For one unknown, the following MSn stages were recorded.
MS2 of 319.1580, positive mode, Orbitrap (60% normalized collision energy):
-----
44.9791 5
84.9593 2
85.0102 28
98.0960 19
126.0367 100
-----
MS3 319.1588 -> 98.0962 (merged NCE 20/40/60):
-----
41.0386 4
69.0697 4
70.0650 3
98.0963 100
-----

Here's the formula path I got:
C16H23N4OS+ -(C10H11N3OS)-> C6H12N+
1. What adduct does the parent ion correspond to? [M+H]+
2. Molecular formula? C16H22N4OS
3. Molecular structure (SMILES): Cc1nc(C)c(CN2CCC(COc3cnccn3)CC2)s1
